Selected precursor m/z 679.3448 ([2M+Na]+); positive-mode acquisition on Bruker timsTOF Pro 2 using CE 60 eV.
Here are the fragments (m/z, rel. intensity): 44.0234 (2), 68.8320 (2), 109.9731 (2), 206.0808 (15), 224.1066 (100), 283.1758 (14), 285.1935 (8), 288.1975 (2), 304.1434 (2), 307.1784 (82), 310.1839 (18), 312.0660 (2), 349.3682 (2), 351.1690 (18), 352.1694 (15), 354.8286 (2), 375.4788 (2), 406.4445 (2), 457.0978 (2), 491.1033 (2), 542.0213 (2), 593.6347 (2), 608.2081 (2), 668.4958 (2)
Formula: C19H24N2O3
Precursor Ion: C38H48N4NaO6+
Fragments: 351.1690 C19H24N2NaO3+, 307.1784 C18H24N2NaO+, 224.1066 C15H14NO+
Groups: carboxylic acid; amide; tertiary amine; benzene ring; pyrrolidine
Smiles: O=C(O)C1CCC(C(=O)N2CCCCc3ccccc32)N1C1CC1
